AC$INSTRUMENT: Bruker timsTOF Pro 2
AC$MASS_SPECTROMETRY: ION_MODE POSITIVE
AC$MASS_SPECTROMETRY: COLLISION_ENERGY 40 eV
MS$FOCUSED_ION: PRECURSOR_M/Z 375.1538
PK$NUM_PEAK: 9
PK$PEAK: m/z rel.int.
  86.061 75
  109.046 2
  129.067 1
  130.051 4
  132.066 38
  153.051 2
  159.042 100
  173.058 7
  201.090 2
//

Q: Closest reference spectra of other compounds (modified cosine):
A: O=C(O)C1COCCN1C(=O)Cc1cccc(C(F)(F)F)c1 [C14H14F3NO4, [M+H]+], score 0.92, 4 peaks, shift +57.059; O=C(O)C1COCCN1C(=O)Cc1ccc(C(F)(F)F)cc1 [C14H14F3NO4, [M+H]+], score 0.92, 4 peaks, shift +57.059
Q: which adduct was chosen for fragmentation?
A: [M+H]+
Q: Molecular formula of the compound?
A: C17H21F3N2O4
Q: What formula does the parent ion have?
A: C17H22F3N2O4+
Q: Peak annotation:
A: 159.042 C8H6F3+; 132.066 C5H10NO3+; 86.061 C4H8NO+
Q: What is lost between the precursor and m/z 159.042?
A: C9H16N2O4
Q: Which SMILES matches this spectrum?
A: CC(C)C(NC(=O)N1CCOC(C(=O)O)C1)c1ccc(C(F)(F)F)cc1
